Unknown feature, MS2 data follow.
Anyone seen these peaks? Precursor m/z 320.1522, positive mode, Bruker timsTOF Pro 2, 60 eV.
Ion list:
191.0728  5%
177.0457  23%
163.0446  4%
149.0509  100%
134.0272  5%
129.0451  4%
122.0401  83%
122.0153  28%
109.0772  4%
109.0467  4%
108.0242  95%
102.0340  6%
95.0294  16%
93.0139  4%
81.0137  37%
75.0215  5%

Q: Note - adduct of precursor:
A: [M+H]+
Q: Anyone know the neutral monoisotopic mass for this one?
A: 319.1445
Q: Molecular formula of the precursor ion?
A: C15H19FN5O2+
Q: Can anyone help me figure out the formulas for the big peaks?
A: 122.0401 C7H5FN+, 109.0467 C7H6F+, 108.0242 C6H3FN+, 95.0294 C6H4F+, 75.0215 C6H3+
Q: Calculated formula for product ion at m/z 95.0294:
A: C6H4F+
Q: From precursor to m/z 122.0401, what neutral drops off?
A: C8H14N4O2
Q: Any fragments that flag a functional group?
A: 109.0467 = fluorobenzyl
Q: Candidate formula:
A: C15H18FN5O2
Q: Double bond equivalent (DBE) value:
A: 9
Q: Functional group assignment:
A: amide, benzene ring, pyrrolidine, aryl fluoride
Q: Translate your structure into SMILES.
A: CCOC1CCN(C(=O)c2ccc(-n3nnnc3C)cc2F)C1
